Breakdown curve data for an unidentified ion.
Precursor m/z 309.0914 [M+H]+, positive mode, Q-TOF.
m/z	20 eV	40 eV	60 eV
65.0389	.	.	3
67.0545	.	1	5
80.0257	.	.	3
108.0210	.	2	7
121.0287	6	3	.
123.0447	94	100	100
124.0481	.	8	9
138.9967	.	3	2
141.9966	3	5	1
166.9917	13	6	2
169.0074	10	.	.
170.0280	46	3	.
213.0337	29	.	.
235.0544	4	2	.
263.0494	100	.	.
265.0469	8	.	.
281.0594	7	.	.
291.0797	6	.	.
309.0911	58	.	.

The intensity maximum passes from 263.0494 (C12H11N2O3S+) at low energy to 123.0447 (C7H7O2+) at high energy.
{"fragments": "263.0494 C12H11N2O3S+; 213.0337 C8H9N2O3S+; 170.0280 C7H8NO2S+; 166.9917 C6H3N2O2S+; 123.0447 C7H7O2+", "formula": "C14H16N2O4S", "smiles": "CCOC(=O)c1csc(CNC(=O)c2ccc(CC)o2)n1"}
